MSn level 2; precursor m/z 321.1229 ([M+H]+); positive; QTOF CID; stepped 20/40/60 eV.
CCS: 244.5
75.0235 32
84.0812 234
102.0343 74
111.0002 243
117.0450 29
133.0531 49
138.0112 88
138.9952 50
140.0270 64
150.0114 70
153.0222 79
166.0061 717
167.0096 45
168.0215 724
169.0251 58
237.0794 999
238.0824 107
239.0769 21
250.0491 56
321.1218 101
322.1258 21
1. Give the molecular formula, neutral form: C14H17ClN6O
2. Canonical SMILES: Cn1nnnc1CNc1ccc(Cl)cc1C(=O)N1CCCC1
